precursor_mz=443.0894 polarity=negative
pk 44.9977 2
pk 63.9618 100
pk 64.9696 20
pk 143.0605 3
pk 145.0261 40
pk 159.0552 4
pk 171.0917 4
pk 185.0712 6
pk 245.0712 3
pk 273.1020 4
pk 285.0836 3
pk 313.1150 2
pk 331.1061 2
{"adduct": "[M+HCOO]-", "neutral_mass": "398.0912", "formula": "C18H17F3N2O3S", "smiles": "O=C(Nc1ccc(N2CCCCS2(=O)=O)cc1)c1ccccc1C(F)(F)F", "instrument": "Orbitrap ID-X", "collision_energy": "60% (normalized)"}
